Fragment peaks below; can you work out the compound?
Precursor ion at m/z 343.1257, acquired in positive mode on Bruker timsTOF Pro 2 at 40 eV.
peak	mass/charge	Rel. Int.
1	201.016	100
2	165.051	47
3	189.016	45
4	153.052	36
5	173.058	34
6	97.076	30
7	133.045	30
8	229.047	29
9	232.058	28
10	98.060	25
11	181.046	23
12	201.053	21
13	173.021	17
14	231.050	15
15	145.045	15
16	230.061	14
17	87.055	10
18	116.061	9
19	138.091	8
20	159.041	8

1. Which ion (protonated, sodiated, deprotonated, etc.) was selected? [M+H]+
2. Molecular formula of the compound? C16H17F3N2O3
3. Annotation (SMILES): C=CCOc1ccc(C(F)(F)F)cc1C(=O)N1CCNC(=O)CC1
4. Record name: 1-[2-(prop-2-en-1-yloxy)-5-(trifluoromethyl)benzoyl]-1,4-diazepan-5-one
